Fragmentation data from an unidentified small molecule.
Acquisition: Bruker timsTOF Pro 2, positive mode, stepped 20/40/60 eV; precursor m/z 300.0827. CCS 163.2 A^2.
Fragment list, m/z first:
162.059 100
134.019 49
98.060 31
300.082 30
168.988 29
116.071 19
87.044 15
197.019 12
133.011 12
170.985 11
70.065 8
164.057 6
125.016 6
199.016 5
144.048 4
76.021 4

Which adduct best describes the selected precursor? [M+H]+. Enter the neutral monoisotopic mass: 299.0747. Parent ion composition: C14H19ClNO2S+. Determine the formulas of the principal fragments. 168.988 C8H6ClS+; 162.059 C6H12NO2S+; 134.019 C8H6S+; 116.071 C5H10NO2+; 98.060 C5H8NO+. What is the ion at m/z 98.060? C5H8NO+. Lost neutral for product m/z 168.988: C6H13NO2. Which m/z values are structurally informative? 125.016 = chlorobenzyl. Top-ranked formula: C14H18ClNO2S. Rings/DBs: 6. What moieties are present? carboxylic acid, tertiary amine, thioether, benzene ring, aryl chloride. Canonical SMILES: O=C(O)CCCN1CCSCC1c1ccc(Cl)cc1.
